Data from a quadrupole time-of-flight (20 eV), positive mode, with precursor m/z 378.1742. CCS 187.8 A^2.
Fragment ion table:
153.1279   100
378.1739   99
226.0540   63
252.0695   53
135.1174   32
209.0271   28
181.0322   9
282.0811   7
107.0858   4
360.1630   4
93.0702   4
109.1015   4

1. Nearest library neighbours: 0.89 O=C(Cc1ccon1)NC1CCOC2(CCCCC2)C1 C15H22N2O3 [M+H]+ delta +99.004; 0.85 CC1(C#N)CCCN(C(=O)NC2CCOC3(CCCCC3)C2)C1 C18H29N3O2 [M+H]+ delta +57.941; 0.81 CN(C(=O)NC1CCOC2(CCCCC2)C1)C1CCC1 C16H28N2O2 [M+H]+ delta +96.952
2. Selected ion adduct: [M+H]+
3. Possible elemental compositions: C20H27NO4S (+2.2 ppm), C10H25F2N7O4S (+3.3 ppm), C13H24FN7O3S (+6.3 ppm); 74 CHNOPSFCl formulas within 10 ppm
4. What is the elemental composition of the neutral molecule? C20H27NO4S
5. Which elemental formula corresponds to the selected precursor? C20H28NO4S+
6. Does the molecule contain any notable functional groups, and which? amide; sulfone; benzene ring
7. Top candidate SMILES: O=C(NC1CCOC2(CCCCC2)C1)C1CCS(=O)(=O)c2ccccc21
